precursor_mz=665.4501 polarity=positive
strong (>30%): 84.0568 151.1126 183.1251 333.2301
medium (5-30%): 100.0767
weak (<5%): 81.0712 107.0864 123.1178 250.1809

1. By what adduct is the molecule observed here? [2M+H]+
2. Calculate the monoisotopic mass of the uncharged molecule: 332.2212
3. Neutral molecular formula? C18H28N4O2
4. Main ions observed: 333.2301 C18H29N4O2+; 183.1251 C8H15N4O+; 151.1126 C10H15O+; 100.0767 C5H10NO+; 84.0568 C3H6N3+
5. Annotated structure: COC1CC(c2nncn2C)N(C(=O)C=C2CCC(C)(C)CC2)C1
6. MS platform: Bruker timsTOF Pro 2
7. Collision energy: 60 eV
8. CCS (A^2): 263.6
